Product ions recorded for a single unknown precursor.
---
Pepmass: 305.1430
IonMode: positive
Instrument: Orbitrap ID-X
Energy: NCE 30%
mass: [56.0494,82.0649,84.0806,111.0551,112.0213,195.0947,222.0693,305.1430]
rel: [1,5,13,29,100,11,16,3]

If [M+H]+ is correct, the neutral compound is 305.1430 - 1.0073 = 304.1357 Da.
Searched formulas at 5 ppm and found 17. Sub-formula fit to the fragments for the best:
C15H20N4OS -0.2 ppm, 100%
C14H22ClFN2O2 +1.1 ppm, 34%
C12H18F2N4O3 +3.4 ppm, 28%
C12H21FN4O2S -4.0 ppm, 91%
C8H17FN10S +4.9 ppm, 74%
Fragments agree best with C15H20N4OS, which has 8 rings plus double bonds and a -0.2 ppm error.
Assigned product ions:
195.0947 C10H15N2S+, loss of C5H6N2O
112.0213 C5H6NS+, loss of C10H15N3O
111.0551 C5H7N2O+, loss of C10H14N2S
84.0806 C5H10N+, loss of C10H11N3OS; tetrahydropyridinium (piperidine type)
82.0649 C5H8N+, loss of C10H13N3OS
So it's Cc1cnc(OC2CCN(Cc3scnc3C)CC2)nc1, which fits C15H20N4OS.
